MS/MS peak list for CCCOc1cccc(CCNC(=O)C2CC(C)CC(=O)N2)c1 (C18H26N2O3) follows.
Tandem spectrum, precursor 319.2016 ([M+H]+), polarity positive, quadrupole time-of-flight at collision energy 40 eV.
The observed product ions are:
S (over 30%):
112.076 [C6H10NO+], 121.065 [C8H9O+]
M (5 to 30%):
69.034 [C4H5O+], 93.070 [C7H9+], 103.055 [C8H7+], 163.113 [C11H15O+]
W (up to 5%):
77.039 [C6H5+], 91.054 [C7H7+], 138.092 [C8H12NO+], 180.139 [C11H18NO+]
Ion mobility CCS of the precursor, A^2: 172.9
